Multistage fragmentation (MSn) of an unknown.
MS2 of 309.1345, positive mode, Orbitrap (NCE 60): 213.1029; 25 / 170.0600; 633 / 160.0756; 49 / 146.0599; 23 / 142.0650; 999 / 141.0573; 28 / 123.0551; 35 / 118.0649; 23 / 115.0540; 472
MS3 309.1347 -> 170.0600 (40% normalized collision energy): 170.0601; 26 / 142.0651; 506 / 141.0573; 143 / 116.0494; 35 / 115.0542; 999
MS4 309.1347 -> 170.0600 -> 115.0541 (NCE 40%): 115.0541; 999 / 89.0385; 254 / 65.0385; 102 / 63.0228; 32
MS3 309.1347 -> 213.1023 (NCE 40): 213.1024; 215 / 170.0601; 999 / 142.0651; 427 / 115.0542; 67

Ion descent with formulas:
C17H17N4O2+ -(C6H9N3O)-> C11H8NO+ -(C2HNO)-> C9H7+
C17H17N4O2+ -(C4H4N2O)-> C13H13N2O+
ADDUCT: [M+H]+
FORMULA: C17H16N4O2
SMILES: O=C(NCCn1ncccc1=O)c1ccc(-n2cccc2)cc1
